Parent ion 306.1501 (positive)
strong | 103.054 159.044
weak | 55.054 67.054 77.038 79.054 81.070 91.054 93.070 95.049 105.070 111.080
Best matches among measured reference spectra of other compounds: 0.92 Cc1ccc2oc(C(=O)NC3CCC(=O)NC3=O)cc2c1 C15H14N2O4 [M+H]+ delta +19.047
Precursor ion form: [M+H]+
Formulas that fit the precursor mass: C17H20FNO3 (+0.3 ppm), C12H21ClFN5O (+3.1 ppm), C14H21F2NO4 (-3.4 ppm), C12H20F5NO2 (+4.6 ppm); 15 CHNOPSFCl formulas within 5 ppm
Deduce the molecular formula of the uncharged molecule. C17H20FNO3
Which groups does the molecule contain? amide, benzene ring, furan
Enter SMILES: Cc1cccc2oc(C(=O)NCC3(CF)CCOCC3)cc12
Which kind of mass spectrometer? Orbitrap ID-X
Collision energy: 60% (normalized)
